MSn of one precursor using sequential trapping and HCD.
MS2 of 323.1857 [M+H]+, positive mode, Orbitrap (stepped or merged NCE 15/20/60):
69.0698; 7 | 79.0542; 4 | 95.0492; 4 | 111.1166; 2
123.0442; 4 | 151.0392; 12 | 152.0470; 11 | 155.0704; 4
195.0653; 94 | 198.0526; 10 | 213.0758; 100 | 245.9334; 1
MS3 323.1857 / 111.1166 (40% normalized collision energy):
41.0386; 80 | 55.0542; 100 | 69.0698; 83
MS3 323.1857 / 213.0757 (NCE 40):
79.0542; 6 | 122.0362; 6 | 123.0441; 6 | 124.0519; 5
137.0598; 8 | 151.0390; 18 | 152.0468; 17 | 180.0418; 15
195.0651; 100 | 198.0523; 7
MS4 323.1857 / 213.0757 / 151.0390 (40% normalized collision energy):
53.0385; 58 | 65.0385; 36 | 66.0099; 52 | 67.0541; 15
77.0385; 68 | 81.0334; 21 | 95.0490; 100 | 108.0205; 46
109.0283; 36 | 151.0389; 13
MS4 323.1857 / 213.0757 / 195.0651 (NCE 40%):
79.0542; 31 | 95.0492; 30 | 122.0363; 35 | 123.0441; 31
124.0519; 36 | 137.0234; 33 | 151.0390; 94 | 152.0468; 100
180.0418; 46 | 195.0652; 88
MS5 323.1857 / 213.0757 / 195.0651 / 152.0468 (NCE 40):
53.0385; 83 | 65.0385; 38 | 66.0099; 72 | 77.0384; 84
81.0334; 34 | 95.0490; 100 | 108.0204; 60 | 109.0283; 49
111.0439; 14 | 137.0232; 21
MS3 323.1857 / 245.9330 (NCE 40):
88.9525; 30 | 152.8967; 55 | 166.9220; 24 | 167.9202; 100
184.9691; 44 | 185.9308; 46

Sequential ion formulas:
C18H27O5+, minus C10H12O5 gives C8H15+
C18H27O5+, minus C8H14 gives C10H13O5+, minus C2H6O2 gives C8H7O3+
C18H27O5+, minus C8H14 gives C10H13O5+, minus H2O gives C10H11O4+, minus C2H3O gives C8H8O3+
1. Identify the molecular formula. C18H26O5
2. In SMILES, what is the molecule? COc1cc(OC)c(C(=O)OC2CC(C)CC(C)C2)cc1OC
